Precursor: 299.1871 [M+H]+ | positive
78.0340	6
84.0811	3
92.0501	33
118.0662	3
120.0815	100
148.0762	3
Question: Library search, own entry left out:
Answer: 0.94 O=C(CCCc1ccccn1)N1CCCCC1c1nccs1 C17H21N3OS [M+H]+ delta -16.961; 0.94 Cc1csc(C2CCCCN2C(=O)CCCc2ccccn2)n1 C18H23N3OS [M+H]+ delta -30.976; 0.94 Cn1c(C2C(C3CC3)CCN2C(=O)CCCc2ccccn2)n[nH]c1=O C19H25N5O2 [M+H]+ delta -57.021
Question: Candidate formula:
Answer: C17H22N4O
Question: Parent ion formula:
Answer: C17H23N4O+
Question: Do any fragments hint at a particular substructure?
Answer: 84.0811 = tetrahydropyridinium (piperidine type)
Question: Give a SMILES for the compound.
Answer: O=C(CCCc1ccccn1)N1CCCC(n2cccn2)C1
Question: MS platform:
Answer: Bruker timsTOF Pro 2
Question: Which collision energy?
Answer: 60 eV
Question: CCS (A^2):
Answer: 167.8
